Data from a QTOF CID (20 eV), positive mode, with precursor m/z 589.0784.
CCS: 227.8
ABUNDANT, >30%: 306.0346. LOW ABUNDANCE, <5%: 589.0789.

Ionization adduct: [2M+Na]+. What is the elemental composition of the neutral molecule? C11H13N3O2S2.
